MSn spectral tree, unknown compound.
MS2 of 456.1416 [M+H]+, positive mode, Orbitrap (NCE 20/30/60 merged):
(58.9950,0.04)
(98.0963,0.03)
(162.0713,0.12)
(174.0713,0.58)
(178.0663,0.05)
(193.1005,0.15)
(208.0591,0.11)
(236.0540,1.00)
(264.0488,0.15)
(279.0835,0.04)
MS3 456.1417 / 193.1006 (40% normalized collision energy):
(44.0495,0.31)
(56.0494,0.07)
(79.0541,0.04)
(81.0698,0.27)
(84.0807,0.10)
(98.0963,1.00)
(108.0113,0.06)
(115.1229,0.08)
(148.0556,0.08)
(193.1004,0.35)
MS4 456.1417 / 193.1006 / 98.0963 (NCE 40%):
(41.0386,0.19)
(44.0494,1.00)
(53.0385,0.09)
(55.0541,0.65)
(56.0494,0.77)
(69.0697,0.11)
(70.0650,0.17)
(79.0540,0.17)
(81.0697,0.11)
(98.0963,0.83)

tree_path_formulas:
C20H27FN3O4S2+, minus C13H10FNO2S gives C7H17N2O2S+, minus CH5NO2S gives C6H12N+
Molecular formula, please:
C20H26FN3O4S2
Enter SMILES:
CS(=O)(=O)NCC1CCCCN1C(=O)C1CSC2(c3ccc(F)cc3)CCC(=O)N12
